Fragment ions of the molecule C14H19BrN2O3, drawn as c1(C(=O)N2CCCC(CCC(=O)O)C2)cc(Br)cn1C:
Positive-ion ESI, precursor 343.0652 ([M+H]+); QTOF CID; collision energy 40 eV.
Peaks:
185.955: 100
96.081: 8
140.107: 8
157.960: 7
95.086: 4
138.092: 4
CCS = 169.8
